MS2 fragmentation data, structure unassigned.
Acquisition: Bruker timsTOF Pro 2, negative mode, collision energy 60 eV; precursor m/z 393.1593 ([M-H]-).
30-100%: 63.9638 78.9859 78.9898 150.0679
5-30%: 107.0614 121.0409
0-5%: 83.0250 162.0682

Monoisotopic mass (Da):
394.1675
Best-matching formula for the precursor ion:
C18H25N4O4S-
Can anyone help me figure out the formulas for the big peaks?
150.0679 C7H8N3O-; 78.9859 CH3O2S-; 63.9638 O2S-
Interpret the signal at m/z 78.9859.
CH3O2S-
Precursor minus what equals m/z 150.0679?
C11H17NO3S
Provide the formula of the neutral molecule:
C18H26N4O4S
What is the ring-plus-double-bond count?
8
Which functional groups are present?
amide; sulfonamide; pyrimidine
In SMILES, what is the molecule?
CS(=O)(=O)N1CCc2c(ncn(CC(=O)NCCC3=CCCCC3)c2=O)C1
